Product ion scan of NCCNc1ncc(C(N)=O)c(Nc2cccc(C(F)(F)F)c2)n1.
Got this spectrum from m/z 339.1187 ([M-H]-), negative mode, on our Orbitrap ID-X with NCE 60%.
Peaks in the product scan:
211.0472:14 183.0115:32 160.0377:15[C7H5F3N-] 84.0562:100 67.0297:46 41.9981:31[CNO-]
